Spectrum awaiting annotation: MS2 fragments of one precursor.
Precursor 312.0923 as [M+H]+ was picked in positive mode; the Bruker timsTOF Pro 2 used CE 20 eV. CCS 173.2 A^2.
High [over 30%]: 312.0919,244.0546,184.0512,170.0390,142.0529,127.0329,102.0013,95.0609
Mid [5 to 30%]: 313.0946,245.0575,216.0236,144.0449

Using [M+H]+, the arithmetic 312.0923 - 1.0073 gives 311.0850 Da for M.
At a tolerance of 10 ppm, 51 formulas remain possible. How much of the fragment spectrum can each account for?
C12H14FN5O2S -0.6 ppm, 94%
C13H18N3O2PS -2.3 ppm, 94%
C15H13N5OS +3.0 ppm, 94%
C9H15F2N5O3S -4.3 ppm, 73%
C10H19FN3O3PS -6.0 ppm, 71%
Rather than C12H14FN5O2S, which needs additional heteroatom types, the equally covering C15H13N5OS is selected (+3.0 ppm, RDBE 12).
What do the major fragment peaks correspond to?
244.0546 C12H10N3OS+, loss of C3H4N2
216.0236 C10H6N3OS+, loss of C5H8N2
184.0512 C10H6N3O+, loss of C5H8N2S
127.0329 C5H7N2S+, loss of C10H7N3O
95.0609 C5H7N2+, loss of C10H7N3OS
Q: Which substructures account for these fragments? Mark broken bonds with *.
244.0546 *CCSc1nnc(-c2c[nH]c3ccccc23)o1
216.0236 *Sc1nnc(-c2c[nH]c3ccccc23)o1
184.0512 *c1nnc(-c2c[nH]c3ccccc23)o1
127.0329 *SCCn1cccn1
The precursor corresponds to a C15H13N5OS species with structure c1ccc2c(-c3nnc(SCCn4cccn4)o3)c[nH]c2c1.
